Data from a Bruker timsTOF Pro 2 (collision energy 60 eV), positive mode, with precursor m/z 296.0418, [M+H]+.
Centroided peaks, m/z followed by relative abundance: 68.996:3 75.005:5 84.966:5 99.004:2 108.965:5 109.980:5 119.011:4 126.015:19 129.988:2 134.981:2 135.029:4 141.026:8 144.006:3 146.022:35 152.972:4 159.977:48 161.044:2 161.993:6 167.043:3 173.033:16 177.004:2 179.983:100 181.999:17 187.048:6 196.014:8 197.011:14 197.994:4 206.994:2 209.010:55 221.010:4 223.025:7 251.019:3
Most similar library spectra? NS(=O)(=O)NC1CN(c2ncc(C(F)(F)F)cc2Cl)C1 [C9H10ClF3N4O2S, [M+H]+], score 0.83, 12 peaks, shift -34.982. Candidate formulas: C13H11ClFN3S (-0.3 ppm), C10H9ClF3N3O2 (+3.3 ppm), C11H10N3O5P (-4.4 ppm), C7H13ClF3N3O2S (-8.1 ppm); 50 CHNOPSFCl formulas within 10 ppm. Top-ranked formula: C10H9ClF3N3O2. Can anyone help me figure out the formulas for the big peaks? 209.010 C7H5ClF3N2+; 181.999 C6H4ClF3N+; 179.983 C6H2ClF3N+; 146.022 C6H3F3N+; 126.015 C6H2F2N+. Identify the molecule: 1-[3-chloro-5-(trifluoromethyl)pyridin-2-yl]-3-hydroxyazetidine-3-carboxamide. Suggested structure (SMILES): NC(=O)C1(O)CN(c2ncc(C(F)(F)F)cc2Cl)C1.
